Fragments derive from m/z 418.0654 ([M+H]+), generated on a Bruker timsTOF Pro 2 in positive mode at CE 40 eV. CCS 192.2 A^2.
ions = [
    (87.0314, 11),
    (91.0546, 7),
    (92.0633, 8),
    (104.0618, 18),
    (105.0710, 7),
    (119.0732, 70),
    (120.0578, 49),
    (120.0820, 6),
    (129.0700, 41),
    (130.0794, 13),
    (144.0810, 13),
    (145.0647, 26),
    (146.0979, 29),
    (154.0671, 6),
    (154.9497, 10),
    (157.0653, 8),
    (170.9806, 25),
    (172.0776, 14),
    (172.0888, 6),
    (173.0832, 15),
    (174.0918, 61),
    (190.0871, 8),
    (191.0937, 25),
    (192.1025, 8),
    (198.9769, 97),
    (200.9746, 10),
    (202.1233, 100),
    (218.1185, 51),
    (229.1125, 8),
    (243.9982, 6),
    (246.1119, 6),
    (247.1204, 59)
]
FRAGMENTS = 247.1204 C14H17NO3+, 218.1185 C13H16NO2+, 202.1233 C13H16NO+, 198.9769 C8H8BrO+, 174.0918 C11H12NO+, 129.0700 C10H9+, 120.0578 C8H8O+, 119.0732 C8H9N+
FORMULA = C20H20BrNO4
SMILES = CC(Oc1ccc(Br)cc1)C(=O)N1CC(C(=O)O)C(c2ccccc2)C1
